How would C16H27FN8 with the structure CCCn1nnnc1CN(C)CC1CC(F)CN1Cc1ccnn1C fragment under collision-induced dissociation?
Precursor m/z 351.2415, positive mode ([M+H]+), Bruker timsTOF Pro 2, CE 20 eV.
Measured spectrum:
95.0607 (16%) "C5H7N2+" | 102.0717 (7%) "C5H9FN+" | 145.1140 (37%) "C7H14FN2+" | 152.1189 (8%) "C8H14N3+" | 196.1251 (66%) "C10H15FN3+" | 207.1360 (14%) "C9H15N6+" | 219.1614 (11%) "C12H19N4+" | 239.1673 (100%) "C12H20FN4+" | 351.2426 (77%) "C16H28FN8+"
